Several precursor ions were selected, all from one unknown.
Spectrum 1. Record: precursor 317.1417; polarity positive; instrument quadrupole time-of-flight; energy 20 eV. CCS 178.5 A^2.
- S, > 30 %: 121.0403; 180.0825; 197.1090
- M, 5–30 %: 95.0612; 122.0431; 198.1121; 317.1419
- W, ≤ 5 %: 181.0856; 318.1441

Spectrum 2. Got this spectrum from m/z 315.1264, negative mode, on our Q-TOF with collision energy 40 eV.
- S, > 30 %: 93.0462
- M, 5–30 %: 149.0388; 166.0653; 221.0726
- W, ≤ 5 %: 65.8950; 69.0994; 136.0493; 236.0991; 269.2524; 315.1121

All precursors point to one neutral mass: 316.1344 from 317.1417 as [M+H]+; 316.1337 from 315.1264 as [M-H]-.
What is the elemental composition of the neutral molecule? C16H17FN4O2. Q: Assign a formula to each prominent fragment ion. from the [M-H]- precursor, 221.0726 C11H10FN2O2-, 93.0462 C5H5N2-. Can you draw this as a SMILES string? NC(=O)C(CNC(=O)Nc1ccncc1)Cc1ccc(F)cc1.
